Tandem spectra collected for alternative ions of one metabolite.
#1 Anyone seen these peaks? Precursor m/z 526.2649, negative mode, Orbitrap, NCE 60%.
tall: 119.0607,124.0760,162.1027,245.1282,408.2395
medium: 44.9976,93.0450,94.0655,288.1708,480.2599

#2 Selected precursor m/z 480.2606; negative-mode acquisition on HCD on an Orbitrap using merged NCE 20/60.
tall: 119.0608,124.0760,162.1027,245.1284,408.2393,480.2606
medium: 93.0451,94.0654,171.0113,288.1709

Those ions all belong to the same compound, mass 481.2667 from 526.2649 as [M+HCOO]-; 481.2679 from 480.2606 as [M-H]-.
formula	C26H35N5O4
fragments	from the [M+HCOO]- precursor, 288.1708 C16H22N3O2-, 245.1282 C14H17N2O2-, 162.1027 C9H12N3-, 124.0760 C7H10NO-, 119.0607 C7H7N2-
smiles	CCOC(=O)c1[nH]c(C)c(C(=O)N2CCC(CC(=O)N3CCN(c4ccccn4)CC3)CC2)c1C
